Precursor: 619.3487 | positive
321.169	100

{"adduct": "[2M+Na]+", "formula": "C17H22N4O", "fragments": "321.169 C17H22N4NaO+", "instrument": "Bruker timsTOF Pro 2", "collision_energy": "stepped 20/40/60 eV", "ccs": "250.9"}
